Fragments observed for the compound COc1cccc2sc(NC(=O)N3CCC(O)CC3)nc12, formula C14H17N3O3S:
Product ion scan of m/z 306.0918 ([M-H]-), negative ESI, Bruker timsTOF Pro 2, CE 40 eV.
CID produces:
131.0620, 18
138.0021, 13
139.0097, 79
162.9970, 6 = C7H3N2OS-
164.0050, 33 = C7H4N2OS-
165.0137, 6 = C7H5N2OS-
174.0666, 3
179.0279, 12 = C8H7N2OS-
190.9922, 100 = C8H3N2O2S-
290.0603, 9 = C13H12N3O3S-
291.0679, 40 = C13H13N3O3S-
306.0921, 6 = C14H16N3O3S-
Collision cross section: 175.5
